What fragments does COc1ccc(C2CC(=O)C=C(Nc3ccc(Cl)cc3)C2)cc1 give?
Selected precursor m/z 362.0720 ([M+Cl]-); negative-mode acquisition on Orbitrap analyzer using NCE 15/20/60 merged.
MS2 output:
mz:282.0681 int:18 <C17H13ClNO->; mz:310.0631 int:21 <C18H13ClNO2->; mz:311.0722 int:3 <C18H14ClNO2->; mz:326.0952 int:100 <C19H17ClNO2->
